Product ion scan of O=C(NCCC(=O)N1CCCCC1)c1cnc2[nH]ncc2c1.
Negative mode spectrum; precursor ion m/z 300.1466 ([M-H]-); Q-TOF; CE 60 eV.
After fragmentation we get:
m/z,intensity (%)
91.0301,3
92.0256,3
116.0251,5
117.0333,36
118.0412,87
143.0363,100
161.0473,46
173.0469,31
187.0623,3
Ion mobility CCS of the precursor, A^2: 174.8
